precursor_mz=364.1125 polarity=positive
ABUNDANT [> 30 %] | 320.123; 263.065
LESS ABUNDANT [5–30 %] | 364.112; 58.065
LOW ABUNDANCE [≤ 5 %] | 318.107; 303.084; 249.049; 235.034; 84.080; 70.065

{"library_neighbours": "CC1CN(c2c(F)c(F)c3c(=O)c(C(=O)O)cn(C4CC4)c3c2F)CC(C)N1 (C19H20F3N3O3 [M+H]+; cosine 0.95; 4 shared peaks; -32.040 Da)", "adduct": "[M+H]+", "neutral_mass": "363.1053", "formula": "C17H18FN3O3S", "class": "Organoheterocyclic compounds > Quinolines and derivatives > Quinoline carboxylic acids", "smiles": "CN1CCN(c2c(F)cc3c(=O)c(C(=O)O)cn4c3c2SCC4)CC1", "name": "Rufloxacin", "instrument": "Orbitrap ID-X", "collision_energy": "NCE 30"}
